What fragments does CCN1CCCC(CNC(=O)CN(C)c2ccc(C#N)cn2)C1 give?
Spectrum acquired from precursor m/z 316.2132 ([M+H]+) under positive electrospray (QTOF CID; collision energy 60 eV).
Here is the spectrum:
76.0192:34[C5H2N+] 78.0348:22[C5H4N+] 92.0504:27[C6H6N+] 103.0299:305[C6H3N2+] 105.0458:183[C6H5N2+] 117.0456:34[C7H5N2+] 118.0524:31[C7H6N2+] 119.0613:267[C7H7N2+] 120.0573:139[C6H6N3+] 129.0456:54[C8H5N2+] 144.0565:45[C8H6N3+] 146.0718:999[C8H8N3+]
CCS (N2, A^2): 173.2
